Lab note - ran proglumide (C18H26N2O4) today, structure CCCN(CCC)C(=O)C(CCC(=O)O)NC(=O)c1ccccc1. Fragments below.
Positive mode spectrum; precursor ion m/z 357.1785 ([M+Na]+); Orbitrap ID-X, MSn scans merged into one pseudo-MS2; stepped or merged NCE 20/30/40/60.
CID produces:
228.0631 5
256.0577 60
339.1676 2
357.1778 100
